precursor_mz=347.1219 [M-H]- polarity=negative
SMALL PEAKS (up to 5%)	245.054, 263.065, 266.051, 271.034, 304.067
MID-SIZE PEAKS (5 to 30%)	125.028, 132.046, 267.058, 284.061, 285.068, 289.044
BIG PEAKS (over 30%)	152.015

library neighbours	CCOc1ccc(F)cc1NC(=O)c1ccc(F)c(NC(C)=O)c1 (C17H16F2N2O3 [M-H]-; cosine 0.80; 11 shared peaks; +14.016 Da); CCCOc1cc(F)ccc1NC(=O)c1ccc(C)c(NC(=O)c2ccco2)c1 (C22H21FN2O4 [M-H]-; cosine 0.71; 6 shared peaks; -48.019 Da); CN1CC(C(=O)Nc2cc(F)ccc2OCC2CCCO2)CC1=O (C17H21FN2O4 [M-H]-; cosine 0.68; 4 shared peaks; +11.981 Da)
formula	C18H18F2N2O3
smiles	O=C(C)Nc1cc(C(=O)Nc2cc(F)ccc2OC(C)C)ccc1F
instrument	Bruker timsTOF Pro 2
collision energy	40 eV
ccs	181.1
